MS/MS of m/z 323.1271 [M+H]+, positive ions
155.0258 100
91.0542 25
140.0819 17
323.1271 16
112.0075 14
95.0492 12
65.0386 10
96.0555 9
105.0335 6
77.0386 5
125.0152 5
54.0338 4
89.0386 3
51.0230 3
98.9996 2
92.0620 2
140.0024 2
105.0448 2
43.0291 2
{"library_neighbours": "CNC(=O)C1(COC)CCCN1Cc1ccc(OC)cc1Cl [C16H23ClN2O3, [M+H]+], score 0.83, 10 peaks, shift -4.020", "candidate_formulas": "C15H19ClN4O2 (+0.5 ppm), C10H16F2N6O4 (-0.9 ppm), C12H20ClFN4O3 (-3.0 ppm), C10H20Cl2N8 (+3.2 ppm); 28 CHNOPSFCl formulas within 5 ppm", "formula": "C15H19ClN4O2", "precursor_ion": "C15H20ClN4O2+", "diagnostic_ions": "125.0152 = chlorobenzyl, 91.0542 = benzyl/tropylium, 77.0386 = phenyl", "smiles": "COc1ccc(CNCc2nnc3n2CCOCC3)c(Cl)c1", "instrument": "Orbitrap ID-X, MSn scans merged into one pseudo-MS2", "collision_energy": "merged NCE 20/30/40/60"}
